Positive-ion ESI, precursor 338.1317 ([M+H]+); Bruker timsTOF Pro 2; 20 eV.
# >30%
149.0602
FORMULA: C16H17F2N3O3
FRAGMENTS: 149.0602 C9H9O2+
GROUPS: amide; methoxy; benzene ring
SMILES: COc1cc(C)ccc1C(=O)NC1(c2noc(C(F)F)n2)CCC1
